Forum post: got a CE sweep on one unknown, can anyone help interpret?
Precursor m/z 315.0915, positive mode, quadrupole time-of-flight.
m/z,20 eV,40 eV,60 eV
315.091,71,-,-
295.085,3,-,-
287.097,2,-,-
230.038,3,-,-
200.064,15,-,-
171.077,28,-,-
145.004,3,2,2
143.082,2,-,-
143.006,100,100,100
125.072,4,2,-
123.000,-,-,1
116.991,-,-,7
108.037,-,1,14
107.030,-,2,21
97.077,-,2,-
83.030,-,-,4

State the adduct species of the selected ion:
[M+H]+
Formula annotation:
C14H16ClFN2O3
Report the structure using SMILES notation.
CN(Cc1ccc(F)cc1Cl)C1CCN(CC(=O)O)C1=O
Name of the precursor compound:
2-(3-{[(2-chloro-4-fluorophenyl)methyl](methyl)amino}-2-oxopyrrolidin-1-yl)acetic acid
